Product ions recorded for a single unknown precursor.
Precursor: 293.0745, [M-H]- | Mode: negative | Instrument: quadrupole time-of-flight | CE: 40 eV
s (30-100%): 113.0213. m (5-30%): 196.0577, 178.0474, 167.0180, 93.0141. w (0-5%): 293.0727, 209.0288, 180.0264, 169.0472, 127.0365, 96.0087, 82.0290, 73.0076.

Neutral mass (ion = [M-H]-): 293.0745 + 1.0073 = 294.0818 Da.
Elemental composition C14H12F2N2O3 (+0.6 ppm, RDBE 9), picked from 52 formulas within 10 ppm.
Fragment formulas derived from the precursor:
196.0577 C10H8F2NO-, loss of C4H3NO2
178.0474 C10H6F2N-, loss of C4H5NO3
113.0213 C6H3F2-, loss of C8H8N2O3
96.0087 C4H2NO2-, loss of C10H9F2NO
93.0141 C6H2F-, loss of C8H9FN2O3
Confirmed: C1CC1N(C(=O)c1ccc(F)c(F)c1)C1CC(=O)NC1=O (C14H12F2N2O3).
